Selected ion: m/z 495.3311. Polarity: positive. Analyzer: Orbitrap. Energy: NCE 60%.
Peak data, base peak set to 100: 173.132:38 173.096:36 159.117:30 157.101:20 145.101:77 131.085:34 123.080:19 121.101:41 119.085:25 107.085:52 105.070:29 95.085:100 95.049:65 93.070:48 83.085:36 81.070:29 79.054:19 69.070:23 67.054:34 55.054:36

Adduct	[M+H]+
Candidate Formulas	C28H46O7 (-1.1 ppm), C24H42F4N4O2 (-1.1 ppm), C27H49F3S2 (+2.1 ppm), C29H50O2S2 (-2.8 ppm), C22H44F2N6O2S (+4.8 ppm); 41 CHNOPSFCl formulas within 5 ppm
Formula	C28H46O7
Precursor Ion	C28H47O7+
Fragments	145.101 C11H13+; 107.085 C8H11+; 95.085 C7H11+; 95.049 C6H7O+; 93.070 C7H9+
